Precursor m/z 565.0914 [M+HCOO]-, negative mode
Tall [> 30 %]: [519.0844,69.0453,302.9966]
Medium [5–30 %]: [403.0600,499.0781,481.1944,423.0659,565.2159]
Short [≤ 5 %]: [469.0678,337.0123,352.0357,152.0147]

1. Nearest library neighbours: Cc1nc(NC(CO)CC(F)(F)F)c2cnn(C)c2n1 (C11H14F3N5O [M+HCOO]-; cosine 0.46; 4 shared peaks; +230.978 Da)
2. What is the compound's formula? C21H18ClF5N4O4
3. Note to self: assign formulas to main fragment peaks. 519.0844 C21H17ClF5N4O4-, 499.0781 C21H16ClF4N4O4-
4. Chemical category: Benzenoids > Benzene and substituted derivatives > Anilides
5. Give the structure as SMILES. CCn1c(CO)nn(-c2cc(OC(C)C(F)(F)F)c(C(=O)Nc3c(F)cccc3Cl)cc2F)c1=O
6. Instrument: Orbitrap ID-X
7. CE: stepped or merged NCE 20/30/60
